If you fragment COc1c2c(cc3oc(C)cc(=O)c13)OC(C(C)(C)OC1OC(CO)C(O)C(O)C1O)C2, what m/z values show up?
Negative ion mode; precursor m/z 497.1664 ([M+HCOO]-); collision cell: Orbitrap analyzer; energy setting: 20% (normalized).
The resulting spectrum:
M/Z	RA	ion
44.9978	1.00	CHO2-
167.0340	0.17	C8H7O4-
271.0960	0.32	C16H15O4-
451.1601	0.18	C22H27O10-
